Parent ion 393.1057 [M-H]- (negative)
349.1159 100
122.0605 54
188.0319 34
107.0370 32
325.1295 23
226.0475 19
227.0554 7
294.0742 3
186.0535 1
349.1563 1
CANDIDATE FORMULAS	C12H23ClN8OS2 (+1.3 ppm), C13H19FN4O9 (-1.6 ppm), C19H17F3N2O4 (-2.7 ppm), C11H19ClN8O6 (+3.5 ppm), C18H25Cl2FO4 (+4.0 ppm); 93 CHNOPSFCl formulas within 5 ppm
FORMULA	C19H17F3N2O4
NEUTRAL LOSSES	CO2 (carbon dioxide) to 349.1159
GROUPS	amide; methoxy; carbamate; benzene ring; trifluoromethyl
SMILES	COc1ccc(N2CC(CNC(=O)c3cccc(C(F)(F)F)c3)OC2=O)cc1
INSTRUMENT	Orbitrap ID-X
COLLISION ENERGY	NCE 20%
